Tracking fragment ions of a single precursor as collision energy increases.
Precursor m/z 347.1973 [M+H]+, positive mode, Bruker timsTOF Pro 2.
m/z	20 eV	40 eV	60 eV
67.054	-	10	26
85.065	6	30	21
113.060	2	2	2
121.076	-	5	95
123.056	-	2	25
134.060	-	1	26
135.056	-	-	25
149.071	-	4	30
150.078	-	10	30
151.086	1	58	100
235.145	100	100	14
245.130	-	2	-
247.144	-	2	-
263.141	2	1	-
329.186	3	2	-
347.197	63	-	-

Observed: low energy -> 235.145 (C13H19N2O2+) base peak; high energy -> 151.086 (C8H11N2O+) base peak.
Which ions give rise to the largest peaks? 235.145 C13H19N2O2+; 151.086 C8H11N2O+; 149.071 C8H9N2O+; 134.060 C8H8NO+; 121.076 C7H9N2+; 85.065 C5H9O+; 67.054 C5H7+. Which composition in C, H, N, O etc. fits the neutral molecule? C19H26N2O4. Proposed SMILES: CC(C)(C)C(=O)N1CCOc2ccc(NC(=O)C3CCOCC3)cc21.
